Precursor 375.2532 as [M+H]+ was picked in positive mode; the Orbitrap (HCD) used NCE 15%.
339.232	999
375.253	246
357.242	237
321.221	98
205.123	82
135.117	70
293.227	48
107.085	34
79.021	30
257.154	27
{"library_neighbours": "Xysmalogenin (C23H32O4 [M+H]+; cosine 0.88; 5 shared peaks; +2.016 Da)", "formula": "C23H34O4", "class": "Steroid lactones", "np_class": "Terpenoids; Steroids", "smiles": "CC12CCC(O)CC1CCC1C2CCC2(C)C(C3=CC(=O)OC3)CCC12O", "name": "Uzarigenin", "main_family": "Apocynaceae"}
